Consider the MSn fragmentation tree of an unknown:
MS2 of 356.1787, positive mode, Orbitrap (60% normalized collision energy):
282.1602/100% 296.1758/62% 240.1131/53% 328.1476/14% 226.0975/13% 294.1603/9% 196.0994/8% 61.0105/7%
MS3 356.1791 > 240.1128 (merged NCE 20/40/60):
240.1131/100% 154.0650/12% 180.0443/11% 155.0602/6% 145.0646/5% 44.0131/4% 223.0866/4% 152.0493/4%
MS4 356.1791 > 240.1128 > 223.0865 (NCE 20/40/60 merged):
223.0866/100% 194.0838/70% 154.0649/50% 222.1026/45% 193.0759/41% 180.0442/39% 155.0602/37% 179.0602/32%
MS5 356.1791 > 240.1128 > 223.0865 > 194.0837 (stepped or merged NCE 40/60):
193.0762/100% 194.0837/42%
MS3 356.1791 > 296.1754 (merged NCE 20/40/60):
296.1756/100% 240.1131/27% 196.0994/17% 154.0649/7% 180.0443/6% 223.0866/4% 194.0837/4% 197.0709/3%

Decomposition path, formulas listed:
C20H26N3OS+ -(C6H12S)-> C14H14N3O+ -(H3N)-> C14H11N2O+ -(CHO)-> C13H10N2+
C20H26N3OS+ -(C2H4S)-> C18H22N3O+
Q: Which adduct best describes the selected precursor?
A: [M+H]+
Q: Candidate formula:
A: C20H25N3OS
Q: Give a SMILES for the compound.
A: CCC(C)NC(=O)c1ccc(-c2ccc(N3CCSCC3)nc2)cc1
Q: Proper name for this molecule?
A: N-(BUTAN-2-YL)-4-[6-(THIOMORPHOLIN-4-YL)PYRIDIN-3-YL]BENZAMIDE
